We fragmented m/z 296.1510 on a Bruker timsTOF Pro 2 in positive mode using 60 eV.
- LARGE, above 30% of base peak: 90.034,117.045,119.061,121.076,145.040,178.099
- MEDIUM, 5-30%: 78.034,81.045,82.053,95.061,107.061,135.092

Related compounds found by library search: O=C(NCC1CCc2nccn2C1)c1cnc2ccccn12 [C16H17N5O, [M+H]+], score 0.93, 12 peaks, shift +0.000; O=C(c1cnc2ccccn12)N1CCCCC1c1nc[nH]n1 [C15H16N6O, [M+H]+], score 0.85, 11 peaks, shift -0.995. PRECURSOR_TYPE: [M+H]+. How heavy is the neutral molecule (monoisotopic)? 295.1433. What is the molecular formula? C16H17N5O. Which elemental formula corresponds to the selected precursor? C16H18N5O+. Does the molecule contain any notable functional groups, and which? amide, pyridine, imidazole. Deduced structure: O=C(NCC1CCc2nccn2C1)c1cn2ccccc2n1. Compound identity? N-({5H,6H,7H,8H-imidazo[1,2-a]pyridin-6-yl}methyl)imidazo[1,2-a]pyridine-2-carboxamide.
